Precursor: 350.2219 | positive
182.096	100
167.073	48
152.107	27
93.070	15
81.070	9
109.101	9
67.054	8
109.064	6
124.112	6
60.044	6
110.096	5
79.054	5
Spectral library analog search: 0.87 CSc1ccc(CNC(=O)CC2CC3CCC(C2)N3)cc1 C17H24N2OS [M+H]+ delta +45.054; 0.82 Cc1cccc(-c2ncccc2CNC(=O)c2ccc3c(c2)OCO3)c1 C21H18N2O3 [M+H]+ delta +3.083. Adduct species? [M+H]+. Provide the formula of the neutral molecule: C22H27N3O. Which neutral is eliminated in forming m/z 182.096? C9H16N2O. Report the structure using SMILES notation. c1cnccc1-c1ccc(C(C)NC(=O)CC2CC3CCC(C2)N3)cc1. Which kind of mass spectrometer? Orbitrap ID-X. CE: 60% (normalized).
